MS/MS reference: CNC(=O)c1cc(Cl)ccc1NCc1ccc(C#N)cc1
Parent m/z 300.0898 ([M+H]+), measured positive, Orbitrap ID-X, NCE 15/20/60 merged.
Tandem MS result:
ABUNDANT (> 30 %): [116.0495 269.0479]
LESS ABUNDANT (5–30 %): [89.0385 130.0288 138.0105 166.0055 184.0400 205.0763 243.0685 300.0902]
LOW ABUNDANCE (≤ 5 %): [95.0491 120.0444 130.0401 140.0263 233.0711 234.0789]
